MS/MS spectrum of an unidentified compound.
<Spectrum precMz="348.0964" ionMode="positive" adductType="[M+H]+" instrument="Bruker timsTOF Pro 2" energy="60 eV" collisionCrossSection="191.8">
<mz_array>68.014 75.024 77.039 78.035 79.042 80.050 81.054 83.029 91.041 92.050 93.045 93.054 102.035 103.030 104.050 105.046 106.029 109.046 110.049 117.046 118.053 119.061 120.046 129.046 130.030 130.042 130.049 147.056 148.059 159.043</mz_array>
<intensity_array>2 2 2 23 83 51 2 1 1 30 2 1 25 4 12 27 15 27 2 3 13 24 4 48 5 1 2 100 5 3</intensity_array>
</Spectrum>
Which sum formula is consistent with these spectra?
C17H12F3N3O2
Connectivity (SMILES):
O=C(NC(c1ccccc1)C(F)(F)F)c1cc(-c2cccnc2)on1
